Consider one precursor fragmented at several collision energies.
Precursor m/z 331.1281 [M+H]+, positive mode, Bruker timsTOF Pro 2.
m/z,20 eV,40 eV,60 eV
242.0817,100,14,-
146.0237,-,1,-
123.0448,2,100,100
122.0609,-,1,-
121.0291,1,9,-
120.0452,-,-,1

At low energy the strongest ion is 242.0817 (C14H12NO3+), but at high energy 123.0448 (C7H7O2+) outgrows it.
Major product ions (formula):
242.0817 C14H12NO3+; 123.0448 C7H7O2+
Which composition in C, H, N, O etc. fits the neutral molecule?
C17H18N2O5
Output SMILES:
C(CC(=O)O)NC(=O)c1ccc(NC(=O)c2oc(C)cc2C)cc1
